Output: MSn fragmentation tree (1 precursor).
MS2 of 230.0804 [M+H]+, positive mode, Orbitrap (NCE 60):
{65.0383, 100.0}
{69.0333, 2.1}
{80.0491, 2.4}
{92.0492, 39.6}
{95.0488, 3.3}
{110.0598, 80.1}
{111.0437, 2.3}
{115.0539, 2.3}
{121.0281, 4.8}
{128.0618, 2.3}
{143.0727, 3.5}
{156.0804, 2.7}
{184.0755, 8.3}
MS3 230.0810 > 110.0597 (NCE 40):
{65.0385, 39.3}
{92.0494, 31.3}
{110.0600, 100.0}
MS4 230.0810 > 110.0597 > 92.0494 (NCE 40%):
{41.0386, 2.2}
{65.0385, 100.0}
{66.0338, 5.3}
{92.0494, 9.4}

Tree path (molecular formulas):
C13H12NO3+ -(C7H4O2)-> C6H8NO+ -(H2O)-> C6H6N+
What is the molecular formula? C13H11NO3. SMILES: Cc1cccnc1Oc1ccc(C(=O)O)cc1.
